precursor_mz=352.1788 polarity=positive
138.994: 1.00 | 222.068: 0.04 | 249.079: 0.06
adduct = [M+H]+
formula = C18H26ClN3O2
fragments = 249.079 C13H14ClN2O+; 222.068 C12H13ClNO+; 138.994 C7H4ClO+
groups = amide; tertiary amine; benzene ring; piperidine; aryl chloride
smiles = CN(C)CCCNC(=O)C1CCN(C(=O)c2ccccc2Cl)CC1
instrument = Orbitrap ID-X
collision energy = 60% (normalized)
